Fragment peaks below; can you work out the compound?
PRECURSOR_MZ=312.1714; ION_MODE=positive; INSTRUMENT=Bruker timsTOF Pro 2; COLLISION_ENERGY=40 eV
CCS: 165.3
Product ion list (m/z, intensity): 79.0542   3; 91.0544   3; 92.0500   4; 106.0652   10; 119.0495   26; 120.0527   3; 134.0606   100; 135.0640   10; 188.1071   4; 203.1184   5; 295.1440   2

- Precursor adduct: [M+H]+
- Formula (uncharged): C18H21N3O2
- Structure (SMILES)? NC(=O)c1cccc(CNC2CCCOC2c2ccncc2)c1
